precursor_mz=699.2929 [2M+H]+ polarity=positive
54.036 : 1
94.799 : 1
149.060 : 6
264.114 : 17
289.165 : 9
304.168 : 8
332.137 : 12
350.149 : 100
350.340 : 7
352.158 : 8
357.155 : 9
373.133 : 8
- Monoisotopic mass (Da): 349.1426
- MolecularFormula: C20H19N3O3
- What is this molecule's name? N-[3-(2-methoxypropanamido)phenyl]quinoline-2-carboxamide
- Suggested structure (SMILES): COC(C)C(=O)Nc1cccc(NC(=O)c2ccc3ccccc3n2)c1
- MS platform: Bruker timsTOF Pro 2
- Energy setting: stepped 20/40/60 eV
- CCS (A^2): 250.1
